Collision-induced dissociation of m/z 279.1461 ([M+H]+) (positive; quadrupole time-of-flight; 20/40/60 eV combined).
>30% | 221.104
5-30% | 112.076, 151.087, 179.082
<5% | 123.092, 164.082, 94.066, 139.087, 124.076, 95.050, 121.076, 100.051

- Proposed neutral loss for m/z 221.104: C3H6O
- Which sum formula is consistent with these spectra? C13H18N4O3
- RDB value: 7
- What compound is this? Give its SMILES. CC(C)c1cc(=O)n(Cc2nc(C(C)OC)no2)cn1
- Which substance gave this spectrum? 3-{[3-(1-methoxyethyl)-1,2,4-oxadiazol-5-yl]methyl}-6-(propan-2-yl)-3,4-dihydropyrimidin-4-one
